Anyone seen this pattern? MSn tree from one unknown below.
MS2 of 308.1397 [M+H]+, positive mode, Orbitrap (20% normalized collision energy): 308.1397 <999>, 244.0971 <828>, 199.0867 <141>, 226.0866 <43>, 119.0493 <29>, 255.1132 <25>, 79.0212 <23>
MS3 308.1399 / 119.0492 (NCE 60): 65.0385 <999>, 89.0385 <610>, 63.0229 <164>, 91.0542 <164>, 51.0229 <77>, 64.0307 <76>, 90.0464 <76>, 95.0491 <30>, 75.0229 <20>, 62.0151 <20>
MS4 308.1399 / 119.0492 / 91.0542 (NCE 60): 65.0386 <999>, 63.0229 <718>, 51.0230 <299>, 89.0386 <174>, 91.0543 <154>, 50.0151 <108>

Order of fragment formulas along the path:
C18H18N3O2+, minus C10H11N3O gives C8H7O+, minus CO gives C7H7+
1. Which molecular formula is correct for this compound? C18H17N3O2
2. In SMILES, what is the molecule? Cc1ccc(OCc2cccc(C(=O)N3CC(C#N)C3)c2)cn1
